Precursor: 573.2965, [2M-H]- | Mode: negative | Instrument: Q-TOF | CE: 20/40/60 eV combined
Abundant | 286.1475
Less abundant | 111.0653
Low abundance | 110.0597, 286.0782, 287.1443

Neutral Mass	287.1521
Formula	C17H21NO3
Fragments	286.1475 C17H20NO3-, 110.0597 C6H8NO-
Smiles	C(CNC(=O)C1CC=CC1)(Cc1ccccc1C)C(=O)O
